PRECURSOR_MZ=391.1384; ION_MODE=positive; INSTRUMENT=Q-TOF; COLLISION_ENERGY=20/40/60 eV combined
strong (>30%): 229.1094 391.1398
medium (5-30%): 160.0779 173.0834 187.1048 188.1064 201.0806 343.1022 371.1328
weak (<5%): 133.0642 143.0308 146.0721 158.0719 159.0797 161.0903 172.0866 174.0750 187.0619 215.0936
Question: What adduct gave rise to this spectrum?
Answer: [M+H]+
Question: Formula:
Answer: C19H17F3N4O2
Question: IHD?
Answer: 12
Question: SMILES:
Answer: CCn1cnnc1-c1cccc(NC(=O)COc2cccc(C(F)(F)F)c2)c1
